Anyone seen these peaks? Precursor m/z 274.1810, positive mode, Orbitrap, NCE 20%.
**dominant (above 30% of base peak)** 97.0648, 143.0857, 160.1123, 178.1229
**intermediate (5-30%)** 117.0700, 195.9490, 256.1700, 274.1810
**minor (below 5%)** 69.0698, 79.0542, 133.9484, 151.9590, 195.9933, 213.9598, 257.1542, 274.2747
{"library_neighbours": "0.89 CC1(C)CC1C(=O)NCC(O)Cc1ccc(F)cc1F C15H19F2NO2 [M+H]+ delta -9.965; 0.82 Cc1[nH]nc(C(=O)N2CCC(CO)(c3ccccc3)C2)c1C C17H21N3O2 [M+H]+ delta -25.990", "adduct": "[M+H]+", "candidate_formulas": "C14H24FNO3 (-1.1 ppm), C17H23NO2 (+3.1 ppm), C7H21F2N7O2 (+4.6 ppm); 4 CHNOPSFCl formulas within 5 ppm", "formula": "C17H23NO2", "fragments": "256.1700 C17H22NO+; 178.1229 C11H16NO+; 160.1123 C11H14N+; 143.0857 C11H11+; 97.0648 C6H9O+", "neutral_losses": "H2O (water) to 256.1700", "smiles": "CC1(C)CC1C(=O)NCC1CCC(c2ccccc2)O1"}
